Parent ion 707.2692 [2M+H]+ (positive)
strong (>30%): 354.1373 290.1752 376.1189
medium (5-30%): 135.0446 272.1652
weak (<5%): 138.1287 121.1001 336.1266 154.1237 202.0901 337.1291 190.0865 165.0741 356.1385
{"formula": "C17H23NO5S", "smiles": "O=C(O)c1cccc(CS(=O)(=O)NCC2CCC3(CCCC3)O2)c1", "instrument": "Bruker timsTOF Pro 2", "collision_energy": "stepped 20/40/60 eV", "ccs": "246.7"}
